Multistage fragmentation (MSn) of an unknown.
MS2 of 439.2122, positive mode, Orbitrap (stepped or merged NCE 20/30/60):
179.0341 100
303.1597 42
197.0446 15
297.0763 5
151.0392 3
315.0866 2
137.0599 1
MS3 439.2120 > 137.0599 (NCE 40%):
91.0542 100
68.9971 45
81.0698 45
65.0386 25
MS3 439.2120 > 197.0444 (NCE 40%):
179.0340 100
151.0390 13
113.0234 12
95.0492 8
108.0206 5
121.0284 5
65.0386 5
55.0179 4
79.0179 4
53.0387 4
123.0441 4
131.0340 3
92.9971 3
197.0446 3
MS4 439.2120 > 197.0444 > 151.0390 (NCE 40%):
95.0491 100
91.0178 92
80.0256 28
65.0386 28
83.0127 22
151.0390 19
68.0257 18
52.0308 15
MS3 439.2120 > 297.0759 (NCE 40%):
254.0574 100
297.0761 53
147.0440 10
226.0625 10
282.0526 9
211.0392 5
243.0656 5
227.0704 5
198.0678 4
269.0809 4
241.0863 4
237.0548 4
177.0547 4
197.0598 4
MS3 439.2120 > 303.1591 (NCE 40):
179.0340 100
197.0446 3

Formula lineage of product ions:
C26H31O6+ -(C18H22O4)-> C8H9O2+
C26H31O6+ -(C9H18O)-> C17H13O5+
C26H31O6+ -(C8H8O2)-> C18H23O4+
adduct	[M+H]+
formula	C26H30O6
class	Phenylpropanoids and polyketides > Flavonoids > Flavans
np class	Shikimates and Phenylpropanoids; Flavonoids
smiles	C=C(C)C(CC=C(C)C)Cc1c(O)cc(OC)c2c1OC(c1ccc(O)cc1O)CC2=O
name	Kurarinone
main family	Fabaceae
